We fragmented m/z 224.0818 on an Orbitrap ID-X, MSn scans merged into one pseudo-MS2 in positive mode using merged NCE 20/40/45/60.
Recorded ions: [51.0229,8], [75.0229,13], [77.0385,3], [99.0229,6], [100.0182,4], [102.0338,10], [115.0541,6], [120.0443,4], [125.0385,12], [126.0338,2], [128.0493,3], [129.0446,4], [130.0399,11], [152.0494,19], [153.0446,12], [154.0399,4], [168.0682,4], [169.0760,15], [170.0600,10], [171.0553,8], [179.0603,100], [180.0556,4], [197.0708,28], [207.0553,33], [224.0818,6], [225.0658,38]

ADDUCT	[M+H]+
FORMULA	C13H9N3O
SMILES	NC(=O)c1cccc2nc3ccccc3nc12
NAME	phenazine-1-carboxamide
